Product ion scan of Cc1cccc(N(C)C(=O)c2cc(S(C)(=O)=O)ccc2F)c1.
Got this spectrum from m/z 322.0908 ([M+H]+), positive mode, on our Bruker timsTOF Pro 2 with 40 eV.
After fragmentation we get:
91.0544,3 C7H7+; 98.0965,5; 120.0811,10 C8H10N+; 122.0166,19 C7H3FO+; 135.0482,17; 148.0762,3 C9H10NO+; 155.0261,7; 165.0704,15; 201.0022,100; 202.9993,7; 214.0337,41; 243.1051,5
CCS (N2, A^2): 168.0
